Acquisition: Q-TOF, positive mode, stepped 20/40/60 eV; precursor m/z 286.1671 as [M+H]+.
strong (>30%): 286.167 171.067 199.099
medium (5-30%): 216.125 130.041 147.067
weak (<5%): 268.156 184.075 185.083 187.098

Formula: C15H19N5O
Groups: amide; aniline nitrogen; pyridine; pyrrolidine
Smiles: CC(C)C(=O)N1CCC(Nc2ccc3nccnc3n2)C1
